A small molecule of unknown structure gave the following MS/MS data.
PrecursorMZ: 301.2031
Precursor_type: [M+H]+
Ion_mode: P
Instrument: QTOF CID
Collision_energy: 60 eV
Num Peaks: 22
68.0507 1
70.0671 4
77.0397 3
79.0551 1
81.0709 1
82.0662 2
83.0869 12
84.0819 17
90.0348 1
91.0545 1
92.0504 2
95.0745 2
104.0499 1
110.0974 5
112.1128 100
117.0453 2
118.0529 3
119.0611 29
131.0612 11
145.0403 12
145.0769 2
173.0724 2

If [M+H]+ is correct, the neutral compound is 301.2031 - 1.0073 = 300.1958 Da.
Q: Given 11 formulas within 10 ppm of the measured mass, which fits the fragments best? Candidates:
C14H25FN4O2 -1.1 ppm, 62%
C17H24N4O +2.7 ppm, 92%
C15H29N2O2P -2.8 ppm, 63%
C10H21FN10 +7.8 ppm, 78%
C14H28N4OS -8.5 ppm, 62%
No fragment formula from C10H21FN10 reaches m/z 173.0724, yet C17H24N4O explains it as C10H9N2O+.
Fragment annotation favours C17H24N4O, with a +2.7 ppm error and RDBE of 8.
Going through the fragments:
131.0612 C8H7N2+, loss of C9H18N2O
119.0611 C7H7N2+, loss of C10H18N2O
112.1128 C7H14N+, loss of C10H11N3O
84.0819 C5H10N+, loss of C12H15N3O; tetrahydropyridinium (piperidine type)
83.0869 C6H11+, loss of C11H14N4O
Portions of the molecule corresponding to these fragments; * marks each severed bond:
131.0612 *Cn1cnc2ccccc21
119.0611 *n1cnc2ccccc21
112.1128 *CC1(C)CCNCC1
84.0819 *C1(*)CCNCC1
Hence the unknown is CC1(CNC(=O)CCn2cnc3ccccc32)CCNCC1, corresponding to C17H24N4O.
